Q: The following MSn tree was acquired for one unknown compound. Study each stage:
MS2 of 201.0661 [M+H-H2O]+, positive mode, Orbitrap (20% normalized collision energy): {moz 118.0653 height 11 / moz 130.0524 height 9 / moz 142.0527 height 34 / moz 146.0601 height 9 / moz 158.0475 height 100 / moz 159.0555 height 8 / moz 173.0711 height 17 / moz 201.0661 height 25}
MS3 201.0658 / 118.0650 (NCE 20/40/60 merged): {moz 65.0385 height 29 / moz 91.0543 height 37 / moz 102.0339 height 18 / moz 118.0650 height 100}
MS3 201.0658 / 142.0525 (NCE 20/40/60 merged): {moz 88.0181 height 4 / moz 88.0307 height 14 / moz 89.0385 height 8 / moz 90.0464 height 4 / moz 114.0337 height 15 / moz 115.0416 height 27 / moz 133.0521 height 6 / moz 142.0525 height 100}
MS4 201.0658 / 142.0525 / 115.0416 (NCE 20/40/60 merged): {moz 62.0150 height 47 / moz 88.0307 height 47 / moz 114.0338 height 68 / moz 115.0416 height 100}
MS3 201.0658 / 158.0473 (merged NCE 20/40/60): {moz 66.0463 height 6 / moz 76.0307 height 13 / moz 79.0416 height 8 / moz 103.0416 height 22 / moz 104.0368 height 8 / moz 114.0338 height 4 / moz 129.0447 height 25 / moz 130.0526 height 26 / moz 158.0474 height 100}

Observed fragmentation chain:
C11H9N2O2+, minus C2H3O2 gives C9H6N2+, minus CHN gives C8H5N+
C11H9N2O2+, minus C2H3O gives C9H6N2O+
1. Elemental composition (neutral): C11H10N2O3
2. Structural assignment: COc1ccc(-n2ccc(C(=O)O)n2)cc1
